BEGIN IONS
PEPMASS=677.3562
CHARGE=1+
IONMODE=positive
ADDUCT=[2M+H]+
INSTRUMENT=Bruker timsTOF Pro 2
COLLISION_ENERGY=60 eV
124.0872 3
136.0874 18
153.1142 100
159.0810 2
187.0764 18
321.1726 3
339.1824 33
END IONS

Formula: C19H22N4O2
Smiles: Cc1nnc(CNC(=O)C2CC23CCOc2ccccc23)n1C1CC1
